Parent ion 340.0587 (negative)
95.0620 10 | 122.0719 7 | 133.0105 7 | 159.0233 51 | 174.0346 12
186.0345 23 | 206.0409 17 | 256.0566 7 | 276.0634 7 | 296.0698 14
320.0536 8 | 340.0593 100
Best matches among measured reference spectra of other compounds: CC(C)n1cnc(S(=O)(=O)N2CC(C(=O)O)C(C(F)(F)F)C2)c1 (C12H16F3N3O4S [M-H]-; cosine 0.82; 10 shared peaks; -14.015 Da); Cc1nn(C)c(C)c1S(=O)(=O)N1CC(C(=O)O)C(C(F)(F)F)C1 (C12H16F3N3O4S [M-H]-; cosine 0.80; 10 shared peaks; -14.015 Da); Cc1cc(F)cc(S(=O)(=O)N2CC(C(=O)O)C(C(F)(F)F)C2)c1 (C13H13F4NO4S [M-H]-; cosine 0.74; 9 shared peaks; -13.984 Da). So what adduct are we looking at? [M-H]-. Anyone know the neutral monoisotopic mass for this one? 341.0657. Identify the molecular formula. C11H14F3N3O4S. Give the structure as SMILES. N1(S(=O)(=O)c2cn(C)c(C)n2)CC(C(=O)O)C(C(F)(F)F)C1. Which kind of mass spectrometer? Bruker timsTOF Pro 2. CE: stepped 20/40/60 eV. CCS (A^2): 159.3.
